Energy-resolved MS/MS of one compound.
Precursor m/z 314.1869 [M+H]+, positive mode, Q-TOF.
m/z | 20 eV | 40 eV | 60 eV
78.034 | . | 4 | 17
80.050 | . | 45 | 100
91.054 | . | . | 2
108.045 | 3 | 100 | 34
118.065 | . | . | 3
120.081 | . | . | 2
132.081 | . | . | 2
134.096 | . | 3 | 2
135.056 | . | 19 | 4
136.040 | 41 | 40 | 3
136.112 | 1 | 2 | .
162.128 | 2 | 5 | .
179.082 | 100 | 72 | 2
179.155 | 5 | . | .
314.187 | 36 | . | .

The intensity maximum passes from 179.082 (C9H11N2O2+) at low energy to 80.050 (C5H6N+) at high energy.
{"fragments": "179.082 C9H11N2O2+; 136.040 C7H6NO2+; 135.056 C7H7N2O+; 108.045 C6H6NO+; 80.050 C5H6N+; 78.034 C5H4N+", "formula": "C18H23N3O2", "smiles": "CCN(CCNC(=O)Cn1ccccc1=O)c1ccccc1C"}
